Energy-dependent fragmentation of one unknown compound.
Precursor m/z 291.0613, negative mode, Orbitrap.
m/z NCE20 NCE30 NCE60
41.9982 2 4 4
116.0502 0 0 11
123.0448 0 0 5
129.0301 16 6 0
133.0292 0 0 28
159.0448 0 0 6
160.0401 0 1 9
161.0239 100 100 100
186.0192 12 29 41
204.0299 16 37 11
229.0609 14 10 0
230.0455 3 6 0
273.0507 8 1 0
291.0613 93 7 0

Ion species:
[M-H]-
Give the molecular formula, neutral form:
C13H12N2O6
Identify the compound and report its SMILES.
c12cc(O)ccc1cc(C(=O)NCC(N)C(=O)O)c(=O)o2
Compound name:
HADA
